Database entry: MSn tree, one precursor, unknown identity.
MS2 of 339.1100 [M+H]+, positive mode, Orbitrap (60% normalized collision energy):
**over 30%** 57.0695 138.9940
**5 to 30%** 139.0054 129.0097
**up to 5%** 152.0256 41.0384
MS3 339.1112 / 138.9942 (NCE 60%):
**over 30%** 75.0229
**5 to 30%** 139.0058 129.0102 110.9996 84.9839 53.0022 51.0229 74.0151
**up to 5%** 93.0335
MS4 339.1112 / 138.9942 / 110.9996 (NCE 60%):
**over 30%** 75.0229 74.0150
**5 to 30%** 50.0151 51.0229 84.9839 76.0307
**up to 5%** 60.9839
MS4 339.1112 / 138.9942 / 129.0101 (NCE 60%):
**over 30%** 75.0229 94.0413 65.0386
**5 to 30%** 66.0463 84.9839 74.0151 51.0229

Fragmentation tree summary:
C16H20ClN2O4+, minus C9H16N2O3 gives C7H4ClO+, minus CO gives C6H4Cl+
1. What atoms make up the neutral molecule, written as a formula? C16H19ClN2O4
2. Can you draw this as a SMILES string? COC(=O)C1=NN(C(=O)c2cccc(Cl)c2)C(O)(C(C)(C)C)C1
